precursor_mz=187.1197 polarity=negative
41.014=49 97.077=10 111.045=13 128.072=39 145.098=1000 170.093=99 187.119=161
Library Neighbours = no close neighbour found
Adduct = [M-H]-
Formula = C7H16N4O2
Precursor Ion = C7H15N4O2-
Fragments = 170.093 C7H12N3O2-, 128.072 C6H10NO2-, 41.014 CHN2-
Class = Amino acids, peptides, and analogues
Np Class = Amino acids and Peptides; Small peptides
Smiles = NC(N)=NCCCCC(N)C(=O)O
Name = L-Homoarginine
Main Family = Fabaceae
Instrument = Orbitrap ID-X, MSn scans merged into one pseudo-MS2
Collision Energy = merged NCE 20/30/40/60
